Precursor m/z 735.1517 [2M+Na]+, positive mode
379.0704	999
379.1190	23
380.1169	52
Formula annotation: C16H15F3N2O2S
Which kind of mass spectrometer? Bruker timsTOF Pro 2
Which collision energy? 40 eV
CCS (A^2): 245.1
